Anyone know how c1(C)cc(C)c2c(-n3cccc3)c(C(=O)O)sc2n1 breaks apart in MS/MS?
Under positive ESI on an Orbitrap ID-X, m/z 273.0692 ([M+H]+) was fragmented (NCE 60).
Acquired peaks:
162.037 36 C9H8NS+
168.081 36
186.037 35
187.045 57
195.092 65
196.099 38
213.048 66 C12H9N2S+
214.056 100 C12H10N2S+
